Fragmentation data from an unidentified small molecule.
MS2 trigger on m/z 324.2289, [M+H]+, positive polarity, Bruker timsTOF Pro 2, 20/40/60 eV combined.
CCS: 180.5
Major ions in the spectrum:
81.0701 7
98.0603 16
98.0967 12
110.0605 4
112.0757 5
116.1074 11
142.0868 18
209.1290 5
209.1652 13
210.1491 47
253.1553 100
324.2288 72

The [M+H]+ assignment implies a neutral mass of 324.2289 - 1.0073 = 323.2216 Da.
A 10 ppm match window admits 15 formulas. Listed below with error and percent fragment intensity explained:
C10H29N9OS +0.1 ppm, 93%
C17H29N3O3 +2.3 ppm, 100%
C12H30ClN7O +4.9 ppm, 74%
C11H30N7O2P +5.5 ppm, 96%
C10H26FN9O2 +7.0 ppm, 98%
The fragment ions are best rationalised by C17H29N3O3 (delta +2.3 ppm, RDBE 5).
Interpretation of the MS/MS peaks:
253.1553 C13H21N2O3+, loss of pyrrolidine (C4H9N)
210.1491 C12H20NO2+, loss of C5H10N2O
209.1652 C12H21N2O+, loss of C5H9NO2
142.0868 C7H12NO2+, loss of C10H18N2O
98.0603 C5H8NO+, loss of C12H22N2O2
Top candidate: 4-ethyl-1-[1-(pyrrolidine-1-carbonyl)piperidine-4-carbonyl]pyrrolidin-3-ol, C17H29N3O3, SMILES CCC1CN(C(=O)C2CCN(C(=O)N3CCCC3)CC2)CC1O
